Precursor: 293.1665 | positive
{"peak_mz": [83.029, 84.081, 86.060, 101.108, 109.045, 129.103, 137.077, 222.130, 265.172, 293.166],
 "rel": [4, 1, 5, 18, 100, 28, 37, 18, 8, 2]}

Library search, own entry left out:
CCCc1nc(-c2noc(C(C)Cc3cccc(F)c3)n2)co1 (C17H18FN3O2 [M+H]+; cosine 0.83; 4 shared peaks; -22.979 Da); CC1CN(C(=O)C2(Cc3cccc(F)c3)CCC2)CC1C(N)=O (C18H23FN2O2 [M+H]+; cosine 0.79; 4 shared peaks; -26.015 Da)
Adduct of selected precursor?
[M+H]+
What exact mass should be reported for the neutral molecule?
292.1587
What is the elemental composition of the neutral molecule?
C16H21FN2O2
List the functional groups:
amide, lactam, benzene ring, aryl fluoride
Q: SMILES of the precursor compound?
CCC(C(=O)N1CCCNC(=O)C1C)c1ccc(F)cc1
Instrument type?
Bruker timsTOF Pro 2
Collision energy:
20/40/60 eV combined
Collision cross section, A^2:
164.4
